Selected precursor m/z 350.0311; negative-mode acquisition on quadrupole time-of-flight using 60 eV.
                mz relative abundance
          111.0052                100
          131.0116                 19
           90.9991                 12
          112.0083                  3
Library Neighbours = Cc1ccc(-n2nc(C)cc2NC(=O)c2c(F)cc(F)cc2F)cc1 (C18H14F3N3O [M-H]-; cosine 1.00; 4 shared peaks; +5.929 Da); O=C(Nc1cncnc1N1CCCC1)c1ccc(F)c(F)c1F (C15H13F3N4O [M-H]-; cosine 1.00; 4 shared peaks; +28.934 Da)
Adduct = [M-H]-
Candidate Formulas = C16H9ClF3N3O (-0.7 ppm), C19H13NO2S2 (-1.1 ppm), C8H19Cl2N5O2S2 (+7.6 ppm); 116 CHNOPSFCl formulas within 10 ppm
Formula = C16H9ClF3N3O
Smiles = O=C(Nc1ccnn1-c1ccc(Cl)cc1)c1c(F)cc(F)cc1F
